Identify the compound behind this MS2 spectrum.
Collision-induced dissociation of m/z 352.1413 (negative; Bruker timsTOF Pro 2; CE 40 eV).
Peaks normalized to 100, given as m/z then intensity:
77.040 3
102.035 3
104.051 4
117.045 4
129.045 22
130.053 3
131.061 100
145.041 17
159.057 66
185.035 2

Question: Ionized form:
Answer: [M-H]-
Question: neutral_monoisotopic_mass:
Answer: 353.1488
Question: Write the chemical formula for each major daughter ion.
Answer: 159.057 C9H7N2O-, 145.041 C8H5N2O-, 131.061 C8H7N2-, 129.045 C8H5N2-, 117.045 C7H5N2-
Question: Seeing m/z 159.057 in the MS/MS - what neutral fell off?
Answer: C9H11N3O2
Question: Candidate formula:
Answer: C18H19N5O3
Question: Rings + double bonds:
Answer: 12
Question: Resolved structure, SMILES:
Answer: Cn1nccc1C1OCCC1NC(=O)Cn1c(=O)cnc2ccccc21
